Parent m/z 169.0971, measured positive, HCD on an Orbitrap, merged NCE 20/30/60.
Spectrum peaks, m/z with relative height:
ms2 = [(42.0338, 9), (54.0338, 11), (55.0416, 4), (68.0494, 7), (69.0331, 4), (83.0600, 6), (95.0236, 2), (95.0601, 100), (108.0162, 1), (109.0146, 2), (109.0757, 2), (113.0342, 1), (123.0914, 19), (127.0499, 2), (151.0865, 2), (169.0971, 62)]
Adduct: [M+H]+
Formula: C8H12N2O2
Smiles: CC(Cc1cnn(C)c1)C(=O)O
